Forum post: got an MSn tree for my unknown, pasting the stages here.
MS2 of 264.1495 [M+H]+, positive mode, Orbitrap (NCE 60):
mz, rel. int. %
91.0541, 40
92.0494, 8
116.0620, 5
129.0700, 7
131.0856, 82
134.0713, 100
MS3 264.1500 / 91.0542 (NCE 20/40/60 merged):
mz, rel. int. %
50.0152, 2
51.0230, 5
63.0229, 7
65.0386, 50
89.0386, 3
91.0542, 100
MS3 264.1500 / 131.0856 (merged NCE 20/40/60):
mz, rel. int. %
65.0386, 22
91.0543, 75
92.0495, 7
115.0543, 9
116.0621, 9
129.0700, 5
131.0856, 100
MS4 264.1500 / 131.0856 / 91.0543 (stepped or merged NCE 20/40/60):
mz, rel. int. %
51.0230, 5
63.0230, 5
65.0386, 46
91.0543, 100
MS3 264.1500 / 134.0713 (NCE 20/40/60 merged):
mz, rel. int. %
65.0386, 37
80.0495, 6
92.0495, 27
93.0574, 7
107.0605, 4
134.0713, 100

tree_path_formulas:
C17H18N3+, minus C10H11N3 gives C7H7+
C17H18N3+, minus C7H7N3 gives C10H11+, minus C3H4 gives C7H7+
C17H18N3+, minus C10H10 gives C7H8N3+
Question: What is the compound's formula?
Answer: C17H17N3
Question: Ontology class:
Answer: Tetralins
Question: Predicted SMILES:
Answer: c1ccc2c(c1)CCCC2Nc1nc2ccccc2[nH]1
